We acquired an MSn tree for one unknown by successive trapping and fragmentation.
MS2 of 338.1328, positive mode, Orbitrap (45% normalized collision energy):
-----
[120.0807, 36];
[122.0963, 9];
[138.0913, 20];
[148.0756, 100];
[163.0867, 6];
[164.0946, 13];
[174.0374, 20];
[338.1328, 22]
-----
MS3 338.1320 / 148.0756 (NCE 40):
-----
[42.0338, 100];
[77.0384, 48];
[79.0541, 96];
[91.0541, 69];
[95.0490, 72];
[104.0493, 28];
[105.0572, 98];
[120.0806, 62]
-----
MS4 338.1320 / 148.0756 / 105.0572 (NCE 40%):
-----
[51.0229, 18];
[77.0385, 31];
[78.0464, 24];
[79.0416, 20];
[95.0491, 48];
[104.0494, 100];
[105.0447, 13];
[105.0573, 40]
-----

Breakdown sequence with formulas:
C19H20N3OS+, minus C10H10N2S gives C9H10NO+, minus C2H3O gives C7H7N+
1. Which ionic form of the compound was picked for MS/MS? [M+H]+
2. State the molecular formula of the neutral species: C19H19N3OS
3. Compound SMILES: CN(C)c1cccc(C(=O)NCc2cncc(-c3cccs3)c2)c1
